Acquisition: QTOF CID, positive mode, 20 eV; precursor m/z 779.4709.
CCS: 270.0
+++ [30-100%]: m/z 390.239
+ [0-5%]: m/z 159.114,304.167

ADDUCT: [2M+H]+
FORMULA: C21H31N3O4
FRAGMENTS: 390.239 C21H32N3O4+; 304.167 C16H22N3O3+
SMILES: CNC(=O)CC1CN(C(=O)NCc2cccc(COC3CCCC3)c2)CC1O
